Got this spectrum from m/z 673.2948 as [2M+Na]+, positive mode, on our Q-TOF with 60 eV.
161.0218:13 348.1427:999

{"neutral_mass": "325.1525", "formula": "C16H23NO6", "rdbe": "6", "smiles": "N(C)(Cc1cc(C(=O)O)c(C)o1)C(=O)CCOCC1CCCO1", "name": "2-methyl-5-({N-methyl-3-[(oxolan-2-yl)methoxy]propanamido}methyl)furan-3-carboxylic acid"}
